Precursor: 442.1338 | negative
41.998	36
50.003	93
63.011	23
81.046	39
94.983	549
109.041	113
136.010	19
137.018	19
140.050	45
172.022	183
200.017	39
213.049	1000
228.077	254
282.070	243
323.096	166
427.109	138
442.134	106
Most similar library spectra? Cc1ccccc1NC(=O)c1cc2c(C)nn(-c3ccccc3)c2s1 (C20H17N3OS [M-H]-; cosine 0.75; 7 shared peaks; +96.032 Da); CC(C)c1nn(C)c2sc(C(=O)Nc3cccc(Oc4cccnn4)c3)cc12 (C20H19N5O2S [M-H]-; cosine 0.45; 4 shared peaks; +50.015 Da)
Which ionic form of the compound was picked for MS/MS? [M-H]-
Which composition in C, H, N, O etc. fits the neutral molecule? C24H21N5O2S
Assign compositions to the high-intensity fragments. 427.109 C23H17N5O2S-; 228.077 C12H10N3O2-; 213.049 C12H9N2S-; 109.041 C5H5N2O-; 81.046 C4H5N2-; 41.998 CNO-
Identify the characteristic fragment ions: 41.998 = cyanate
Q: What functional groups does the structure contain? amide; benzene ring; thiophene; pyrazole
Structure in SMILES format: Cc1nn(-c2ccccc2)c2sc(C(=O)Nc3c(C)n(C)n(-c4ccccc4)c3=O)cc12
Instrument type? Orbitrap ID-X, MSn scans merged into one pseudo-MS2
Which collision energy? NCE 20/30/40/60 merged
